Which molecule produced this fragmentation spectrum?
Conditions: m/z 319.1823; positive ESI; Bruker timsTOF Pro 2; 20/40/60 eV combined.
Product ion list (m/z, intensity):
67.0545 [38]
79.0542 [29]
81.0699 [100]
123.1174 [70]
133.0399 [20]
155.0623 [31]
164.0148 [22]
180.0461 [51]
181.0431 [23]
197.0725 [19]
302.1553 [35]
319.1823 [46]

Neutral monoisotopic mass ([M+H]+): 319.1823 - 1.0073 = 318.1750 Da
24 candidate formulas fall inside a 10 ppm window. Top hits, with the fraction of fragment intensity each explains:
C11H23FN8S -0.1 ppm, 88%
C15H24F2N2O3 -1.5 ppm, 74%
C18H23FN2O2 +2.1 ppm, 95%
C13H24ClFN6 +4.8 ppm, 95%
C21H22N2O +5.7 ppm, 71%
The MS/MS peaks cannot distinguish C18H23FN2O2 from C13H24ClFN6. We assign C18H23FN2O2 (+2.1 ppm error, RDBE 8).
The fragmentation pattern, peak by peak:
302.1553 C18H21FNO2+, loss of ammonia (H3N)
180.0461 C9H7FNO2+, loss of C9H17N
164.0148 C8H3FNO2+, loss of C10H21N
155.0623 C7H8FN2O+, loss of C11H16O
133.0399 C7H5N2O+, loss of C11H19FO
123.1174 C9H15+, loss of C9H9FN2O2
81.0699 C6H9+, loss of C12H15FN2O2
79.0542 C6H7+, loss of C12H17FN2O2
67.0545 C5H7+, loss of C13H17FN2O2
Cleaved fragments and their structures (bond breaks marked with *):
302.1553 *C(=O)c1cc(NC(=O)CC(C2CCC2)C2CCC2)ccc1F
180.0461 *CC(=O)Nc1ccc(F)c(C(*)=O)c1
164.0148 *C(=O)Nc1ccc(F)c(C(*)=O)c1
155.0623 *Nc1ccc(F)c(C(N)=O)c1
So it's c1c(NC(=O)CC(C2CCC2)C2CCC2)ccc(F)c1C(N)=O, which fits C18H23FN2O2.
